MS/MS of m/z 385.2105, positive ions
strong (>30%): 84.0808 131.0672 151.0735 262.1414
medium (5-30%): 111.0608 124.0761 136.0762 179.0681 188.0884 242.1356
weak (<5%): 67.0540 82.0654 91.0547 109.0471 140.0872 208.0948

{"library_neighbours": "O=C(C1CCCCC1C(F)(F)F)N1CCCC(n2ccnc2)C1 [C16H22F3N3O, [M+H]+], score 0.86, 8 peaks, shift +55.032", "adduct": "[M+H]+", "formula": "C20H27F3N2O2", "precursor_ion": "C20H28F3N2O2+", "fragments": "262.1414 C13H19F3NO+, 242.1356 C13H18F2NO+, 179.0681 C8H10F3O+, 151.0735 C7H10F3+, 131.0672 C7H9F2+, 124.0761 C7H10NO+, 111.0608 C7H8F+, 84.0808 C5H10N+", "diagnostic_ions": "84.0808 = tetrahydropyridinium (piperidine type)", "rdbe": "7", "smiles": "COc1cccc(NC2CCN(C(=O)C3CCCCC3C(F)(F)F)CC2)c1", "instrument": "Bruker timsTOF Pro 2", "collision_energy": "40 eV", "ccs": "187.1"}
